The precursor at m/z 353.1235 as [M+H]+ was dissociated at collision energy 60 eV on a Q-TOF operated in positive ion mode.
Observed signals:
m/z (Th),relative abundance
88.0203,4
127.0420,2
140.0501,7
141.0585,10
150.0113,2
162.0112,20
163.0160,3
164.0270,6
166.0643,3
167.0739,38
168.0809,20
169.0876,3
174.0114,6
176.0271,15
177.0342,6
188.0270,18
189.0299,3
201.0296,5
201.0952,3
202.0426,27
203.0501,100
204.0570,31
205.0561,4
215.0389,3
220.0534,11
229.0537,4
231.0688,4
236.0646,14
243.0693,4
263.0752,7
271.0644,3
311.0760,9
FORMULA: C18H19ClF2N2O
SMILES: CC(C)N(CC(F)F)C(=O)c1cc(C2CC2)nc2ccc(Cl)cc12
